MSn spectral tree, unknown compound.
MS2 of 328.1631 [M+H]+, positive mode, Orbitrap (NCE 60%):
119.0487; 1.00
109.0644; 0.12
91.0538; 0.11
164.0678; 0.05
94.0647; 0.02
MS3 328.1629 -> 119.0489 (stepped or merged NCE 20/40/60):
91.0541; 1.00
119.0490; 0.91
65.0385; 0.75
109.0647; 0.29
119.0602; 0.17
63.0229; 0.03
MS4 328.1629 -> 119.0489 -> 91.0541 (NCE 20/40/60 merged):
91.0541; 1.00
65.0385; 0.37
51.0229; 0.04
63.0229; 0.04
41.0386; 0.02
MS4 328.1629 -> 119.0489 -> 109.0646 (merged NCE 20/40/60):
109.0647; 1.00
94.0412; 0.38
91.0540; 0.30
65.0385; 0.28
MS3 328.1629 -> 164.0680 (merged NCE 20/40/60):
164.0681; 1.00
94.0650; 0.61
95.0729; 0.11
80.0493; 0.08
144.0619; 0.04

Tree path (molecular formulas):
C16H21F3N3O+ -(C8H14F3N3)-> C8H7O+ -(CO)-> C7H7+
C16H21F3N3O+ -(C9H12N2O)-> C7H9F3N+
formula	C16H20F3N3O
smiles	NCCc1ccc(C(=O)NCC23CNCC2(C(F)(F)F)C3)cc1
